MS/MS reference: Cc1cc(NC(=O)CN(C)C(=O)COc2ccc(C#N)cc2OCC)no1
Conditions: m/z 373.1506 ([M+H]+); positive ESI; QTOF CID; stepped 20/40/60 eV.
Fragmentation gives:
- Moderate [5-30%]: 120.045,146.061
- Major [30-100%]: 148.040,176.071,247.108,275.103
Ion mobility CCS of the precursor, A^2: 176.5
